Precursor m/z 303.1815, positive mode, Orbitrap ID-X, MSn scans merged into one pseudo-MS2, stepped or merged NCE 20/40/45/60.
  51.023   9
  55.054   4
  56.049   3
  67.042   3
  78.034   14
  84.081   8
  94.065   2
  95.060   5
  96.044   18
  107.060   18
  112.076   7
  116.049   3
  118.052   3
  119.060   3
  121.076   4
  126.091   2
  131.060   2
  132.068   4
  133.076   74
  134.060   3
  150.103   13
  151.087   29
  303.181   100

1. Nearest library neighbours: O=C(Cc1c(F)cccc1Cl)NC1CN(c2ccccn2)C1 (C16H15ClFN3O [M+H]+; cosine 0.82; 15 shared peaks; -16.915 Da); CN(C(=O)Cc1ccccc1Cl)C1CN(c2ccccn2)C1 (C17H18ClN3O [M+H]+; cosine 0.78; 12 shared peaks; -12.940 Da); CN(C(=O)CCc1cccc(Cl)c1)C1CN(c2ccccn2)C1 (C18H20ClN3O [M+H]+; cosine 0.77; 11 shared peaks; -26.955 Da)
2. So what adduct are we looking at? [M+H]+
3. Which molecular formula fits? C16H22N4O2
4. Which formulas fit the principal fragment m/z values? 151.087 C8H11N2O+; 150.103 C8H12N3+; 133.076 C8H9N2+; 107.060 C6H7N2+; 96.044 C5H6NO+; 84.081 C5H10N+; 78.034 C5H4N+; 51.023 C4H3+
5. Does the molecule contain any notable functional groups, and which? amide, pyridine, piperidine
6. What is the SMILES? CC(=O)N1CCC(C(=O)NC2CN(c3ccccn3)C2)CC1
7. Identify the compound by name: 1-acetyl-N-[1-(pyridin-2-yl)azetidin-3-yl]piperidine-4-carboxamide
